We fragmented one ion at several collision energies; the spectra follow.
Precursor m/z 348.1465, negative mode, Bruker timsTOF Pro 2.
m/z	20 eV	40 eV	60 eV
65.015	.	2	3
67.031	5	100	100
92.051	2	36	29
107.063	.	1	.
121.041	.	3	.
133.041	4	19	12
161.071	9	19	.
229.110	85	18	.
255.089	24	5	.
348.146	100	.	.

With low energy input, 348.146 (C19H18N5O2-) is the prominent product ion; with high energy input, 67.031 (C3H3N2-) is.
1. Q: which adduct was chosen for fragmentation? [M-H]-
2. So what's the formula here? C19H19N5O2
3. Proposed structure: O=C(CCn1cccn1)Nc1ccc(NC(=O)Nc2ccccc2)cc1
